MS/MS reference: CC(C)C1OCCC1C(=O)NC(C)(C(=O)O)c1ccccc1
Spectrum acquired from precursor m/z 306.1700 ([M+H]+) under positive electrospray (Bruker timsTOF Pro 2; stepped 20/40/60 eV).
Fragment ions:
mz_values = np.array([69.034,77.039,95.086,97.102,103.055,113.096,120.081,121.065,123.081,131.050,140.108,141.092,149.061,158.118,164.071,166.087,260.165,306.170])
intensity_values = np.array([0.07,0.09,0.12,0.04,1.00,0.11,0.93,0.14,0.03,0.05,0.10,0.27,0.88,0.35,0.03,0.37,0.10,0.30])
ion = ["C4H5O+","C6H5+","C7H11+","C7H13+","C8H7+","C7H13O+","C8H10N+","C8H9O+","C8H11O+","C9H7O+","C8H14NO+","C8H13O2+","C9H9O2+","C8H16NO2+","C9H10NO2+","C9H12NO2+","C16H22NO2+","C17H24NO4+"]
